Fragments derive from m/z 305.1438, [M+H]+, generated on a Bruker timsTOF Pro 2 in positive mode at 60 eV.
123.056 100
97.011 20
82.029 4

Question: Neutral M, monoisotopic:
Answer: 304.1358
Question: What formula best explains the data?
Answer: C15H20N4OS
Question: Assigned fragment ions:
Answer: 123.056 C6H7N2O+; 97.011 C5H5S+; 82.029 C4H4NO+
Question: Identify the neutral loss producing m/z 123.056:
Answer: C9H14N2S
Question: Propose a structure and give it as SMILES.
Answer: c1(C)c(C(=O)N2CCN(Cc3ccsc3)CC2)cnn1C
